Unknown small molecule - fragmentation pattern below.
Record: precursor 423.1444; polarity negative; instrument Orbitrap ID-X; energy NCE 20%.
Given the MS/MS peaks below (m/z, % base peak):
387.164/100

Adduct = [M+Cl]-
Formula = C19H24N4O5
Smiles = CCNC(=O)Nc1ccc(OCC(=O)NCc2cc(OC)cc(OC)c2)nc1
Name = N-[(3,5-DIMETHOXYPHENYL)METHYL]-2-({5-[(ETHYLCARBAMOYL)AMINO]PYRIDIN-2-YL}OXY)ACETAMIDE
